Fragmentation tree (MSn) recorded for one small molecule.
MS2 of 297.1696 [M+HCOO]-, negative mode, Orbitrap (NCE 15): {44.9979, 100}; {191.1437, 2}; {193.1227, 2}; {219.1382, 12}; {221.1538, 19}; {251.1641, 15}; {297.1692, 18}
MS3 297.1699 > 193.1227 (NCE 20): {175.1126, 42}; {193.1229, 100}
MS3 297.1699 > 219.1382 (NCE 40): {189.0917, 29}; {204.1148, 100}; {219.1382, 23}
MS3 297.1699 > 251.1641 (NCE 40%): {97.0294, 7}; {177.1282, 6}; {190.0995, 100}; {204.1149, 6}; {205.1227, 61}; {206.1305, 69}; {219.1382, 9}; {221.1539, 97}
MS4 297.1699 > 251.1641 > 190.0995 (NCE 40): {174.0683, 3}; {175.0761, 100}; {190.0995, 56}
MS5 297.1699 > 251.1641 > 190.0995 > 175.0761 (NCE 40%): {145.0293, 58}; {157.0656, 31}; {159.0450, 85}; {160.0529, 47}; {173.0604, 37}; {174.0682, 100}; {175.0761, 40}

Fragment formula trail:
C16H25O5- -(C4H8O3)-> C12H17O2-
C16H25O5- -(C2H6O3)-> C14H19O2-
C16H25O5- -(CH2O2)-> C15H23O3- -(C3H9O)-> C12H14O2- -(CH3)-> C11H11O2-
What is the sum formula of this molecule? C15H24O3
What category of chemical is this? Carbonyl compounds
Top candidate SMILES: CC1=CC(=O)C2C(C)(C)CCCC2(C)C1(O)CO
Chemical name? 9alpha,11-Dihydroxydrim-7-en-6-one
